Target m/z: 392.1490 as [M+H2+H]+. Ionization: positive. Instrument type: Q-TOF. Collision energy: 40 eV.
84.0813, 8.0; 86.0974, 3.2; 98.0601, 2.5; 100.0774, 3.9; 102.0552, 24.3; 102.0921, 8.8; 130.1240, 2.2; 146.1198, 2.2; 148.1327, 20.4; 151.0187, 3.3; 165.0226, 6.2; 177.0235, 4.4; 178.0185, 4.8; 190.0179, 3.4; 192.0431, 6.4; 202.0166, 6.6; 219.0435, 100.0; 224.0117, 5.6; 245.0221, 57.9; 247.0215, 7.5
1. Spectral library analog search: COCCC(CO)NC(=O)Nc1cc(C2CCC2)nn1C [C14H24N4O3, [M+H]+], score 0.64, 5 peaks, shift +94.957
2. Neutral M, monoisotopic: 389.1255
3. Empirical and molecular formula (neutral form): C18H20ClN5O3
4. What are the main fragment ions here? 245.0221 C11H6ClN4O+; 219.0435 C10H8ClN4+; 102.0552 C4H8NO2+
5. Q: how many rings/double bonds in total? 11
6. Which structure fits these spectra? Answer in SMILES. CCOCC1CN(C(=O)Nc2ccn(-c3ccc(Cl)cc3C#N)n2)CCO1
